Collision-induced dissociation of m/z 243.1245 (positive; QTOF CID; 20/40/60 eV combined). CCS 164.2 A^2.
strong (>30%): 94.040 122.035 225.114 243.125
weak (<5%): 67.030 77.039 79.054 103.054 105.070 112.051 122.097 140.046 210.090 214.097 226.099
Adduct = [M+H]+
Neutral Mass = 242.1168
Fragments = 225.114 C13H13N4+; 210.090 C12H10N4+; 122.035 C5H4N3O+; 103.054 C8H7+; 94.040 C4H4N3+; 77.039 C6H5+
Diagnostic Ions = 77.039 = phenyl
Formula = C13H14N4O
Smiles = CCc1cccc(NC(=O)c2nccnc2N)c1
Name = 3-amino-N-(3-ethylphenyl)pyrazine-2-carboxamide
